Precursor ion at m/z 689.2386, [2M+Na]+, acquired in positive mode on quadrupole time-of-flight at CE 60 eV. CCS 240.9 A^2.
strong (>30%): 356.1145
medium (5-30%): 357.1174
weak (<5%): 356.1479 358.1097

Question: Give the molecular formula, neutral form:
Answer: C17H20ClN3O2
